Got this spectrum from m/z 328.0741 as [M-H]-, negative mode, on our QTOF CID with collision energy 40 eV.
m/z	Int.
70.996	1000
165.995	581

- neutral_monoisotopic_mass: 329.0810
- Formula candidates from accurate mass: C14H14F3N3OS (+1.2 ppm), C13H13F2N3O5 (-2.9 ppm), C11H18F3N3OS2 (-9.0 ppm), C19H14ClF2N (+9.4 ppm); 73 CHNOPSFCl formulas within 10 ppm
- What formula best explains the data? C14H14F3N3OS
- Write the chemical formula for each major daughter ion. 165.995 C5H3F3NS-
- Degrees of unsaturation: 8
- Give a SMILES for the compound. Cc1cc(CNC(=O)c2sc(C(F)(F)F)nc2C)cc(C)n1
